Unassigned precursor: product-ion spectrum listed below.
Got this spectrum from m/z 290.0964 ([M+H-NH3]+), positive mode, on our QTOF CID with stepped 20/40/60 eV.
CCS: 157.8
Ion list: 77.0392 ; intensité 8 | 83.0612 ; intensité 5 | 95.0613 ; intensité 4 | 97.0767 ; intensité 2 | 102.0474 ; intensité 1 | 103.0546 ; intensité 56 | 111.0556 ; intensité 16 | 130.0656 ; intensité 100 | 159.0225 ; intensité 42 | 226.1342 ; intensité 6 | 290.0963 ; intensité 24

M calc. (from [M+H-NH3]+): 290.0964 + 16.0193 = 306.1157 Da
formula_candidates=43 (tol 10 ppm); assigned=C14H18N4O2S; error=+2.0 ppm; rdbe=8
Fragment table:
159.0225 C5H7N2O2S+, loss of C9H9N
130.0656 C9H8N+, loss of C5H8N2O2S
103.0546 C8H7+, loss of C6H9N3O2S
95.0613 C5H7N2+, loss of C9H9NO2S
83.0612 C4H7N2+, loss of C10H9NO2S
77.0392 C6H5+, loss of C8H11N3O2S; phenyl
Fragments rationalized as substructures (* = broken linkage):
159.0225 *S(=O)(=O)c1c(C)cnn1C
130.0656 *C1Cc2ccccc2C1N
95.0613 *c1c(C)cnn1C
77.0392 *c1ccccc1*
Assigned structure Cc1cnn(C)c1S(=O)(=O)NC1Cc2ccccc2C1N; molecular formula C14H18N4O2S.
